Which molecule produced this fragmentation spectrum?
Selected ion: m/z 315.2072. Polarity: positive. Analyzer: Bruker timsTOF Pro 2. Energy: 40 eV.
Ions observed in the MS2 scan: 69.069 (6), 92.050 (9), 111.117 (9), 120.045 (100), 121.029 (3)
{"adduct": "[M+H]+", "formula": "C19H26N2O2", "smiles": "CC1(C)CCCC(C(=O)Nc2ccc(C(=O)NC3CC3)cc2)C1"}
